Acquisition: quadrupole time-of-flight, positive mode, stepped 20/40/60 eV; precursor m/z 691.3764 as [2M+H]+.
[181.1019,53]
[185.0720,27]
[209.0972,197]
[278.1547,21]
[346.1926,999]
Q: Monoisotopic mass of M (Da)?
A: 345.1841
Q: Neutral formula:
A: C22H23N3O
Q: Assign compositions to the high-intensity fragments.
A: 346.1926 C22H24N3O+
Q: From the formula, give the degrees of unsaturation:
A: 13
Q: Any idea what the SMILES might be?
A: O=C(c1cccc(Cn2ccnc2)c1)N1CCCC1Cc1ccccc1
